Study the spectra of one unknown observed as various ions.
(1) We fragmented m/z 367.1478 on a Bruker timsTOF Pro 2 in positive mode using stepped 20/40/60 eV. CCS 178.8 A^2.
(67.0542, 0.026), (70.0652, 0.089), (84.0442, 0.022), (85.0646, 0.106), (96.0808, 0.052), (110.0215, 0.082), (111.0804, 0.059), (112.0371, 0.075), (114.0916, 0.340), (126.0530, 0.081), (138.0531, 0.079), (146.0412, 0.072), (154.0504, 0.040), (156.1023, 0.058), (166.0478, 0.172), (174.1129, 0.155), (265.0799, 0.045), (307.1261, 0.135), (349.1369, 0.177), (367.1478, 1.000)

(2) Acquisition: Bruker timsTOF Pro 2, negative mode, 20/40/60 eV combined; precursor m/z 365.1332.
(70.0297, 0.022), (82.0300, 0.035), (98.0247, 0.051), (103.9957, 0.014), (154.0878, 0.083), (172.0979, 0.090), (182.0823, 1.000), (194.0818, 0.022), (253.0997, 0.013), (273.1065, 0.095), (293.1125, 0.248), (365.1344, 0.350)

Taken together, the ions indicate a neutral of 366.1405 from 367.1478 as [M+H]+; 366.1405 from 365.1332 as [M-H]-.
Which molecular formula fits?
C15H21F3N2O5
For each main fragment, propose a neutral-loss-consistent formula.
from the [M+H]+ precursor, 349.1369 C15H20F3N2O4+, 307.1261 C13H18F3N2O3+, 174.1129 C8H16NO3+, 166.0478 C6H7F3NO+, 114.0916 C6H12NO+
Annotated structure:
C(=O)(O)CCN(CC1CCCO1)C(=O)C1CC(=O)N(CC(F)(F)F)C1
